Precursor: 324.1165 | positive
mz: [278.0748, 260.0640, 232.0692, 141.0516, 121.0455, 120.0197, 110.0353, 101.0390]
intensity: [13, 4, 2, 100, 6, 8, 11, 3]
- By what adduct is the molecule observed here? [M+H]+
- Empirical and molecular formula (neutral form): C15H15F2N3O3
- Structure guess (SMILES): CCOC(=O)c1cc(NC(=O)C(C)c2c(F)cccc2F)[nH]n1
- Instrument: Bruker timsTOF Pro 2
- Collision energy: 40 eV
- Collision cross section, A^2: 176.2
